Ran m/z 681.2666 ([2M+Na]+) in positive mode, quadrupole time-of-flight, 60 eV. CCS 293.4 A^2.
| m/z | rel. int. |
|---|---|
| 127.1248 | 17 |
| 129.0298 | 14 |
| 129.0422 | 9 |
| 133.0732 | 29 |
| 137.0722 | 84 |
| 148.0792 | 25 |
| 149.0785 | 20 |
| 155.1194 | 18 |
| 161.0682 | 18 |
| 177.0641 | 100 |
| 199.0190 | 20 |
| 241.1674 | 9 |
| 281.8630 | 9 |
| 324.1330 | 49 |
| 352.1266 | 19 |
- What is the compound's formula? C17H19N3O4
- Translate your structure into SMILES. c1(C)nn(C)c(C)c1C(=O)N1CCOc2ccccc2C1C(=O)O
- Name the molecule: 4-(1,3,5-trimethyl-1H-pyrazole-4-carbonyl)-2,3,4,5-tetrahydro-1,4-benzoxazepine-5-carboxylic acid
